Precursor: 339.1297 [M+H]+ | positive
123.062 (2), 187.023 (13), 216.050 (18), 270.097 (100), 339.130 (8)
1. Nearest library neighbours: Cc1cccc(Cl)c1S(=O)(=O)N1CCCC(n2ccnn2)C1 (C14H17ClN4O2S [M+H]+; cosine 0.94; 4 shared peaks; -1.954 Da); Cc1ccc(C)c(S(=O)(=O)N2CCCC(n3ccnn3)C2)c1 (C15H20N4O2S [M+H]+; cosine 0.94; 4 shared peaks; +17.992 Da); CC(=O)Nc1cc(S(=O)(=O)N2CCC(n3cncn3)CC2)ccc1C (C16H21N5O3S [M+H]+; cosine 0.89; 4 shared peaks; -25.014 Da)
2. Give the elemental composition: C15H19FN4O2S
3. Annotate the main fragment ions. 270.097 C13H17FNO2S+; 216.050 C9H11FNO2S+; 187.023 C8H8FO2S+
4. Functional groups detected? sulfonamide; benzene ring; piperidine; aryl fluoride
5. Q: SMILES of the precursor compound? Cc1cc(S(=O)(=O)N2CCCC(n3ccnn3)C2)cc(C)c1F
6. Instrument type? Bruker timsTOF Pro 2
7. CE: 20 eV
8. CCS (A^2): 181.2
